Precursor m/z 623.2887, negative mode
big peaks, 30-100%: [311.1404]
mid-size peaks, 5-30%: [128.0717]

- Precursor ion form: [2M-H]-
- Formula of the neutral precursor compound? C18H20N2O3
- Which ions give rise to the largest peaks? 311.1404 C18H19N2O3-; 128.0717 C6H10NO2-
- Structural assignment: c12ccccc1cc(CNC(=O)N1CCC(C)(C(=O)O)C1)cc2
- Compound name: 3-methyl-1-{[(naphthalen-2-yl)methyl]carbamoyl}pyrrolidine-3-carboxylic acid
- Instrument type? Bruker timsTOF Pro 2
- Energy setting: 20 eV
- Collision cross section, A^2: 239.6
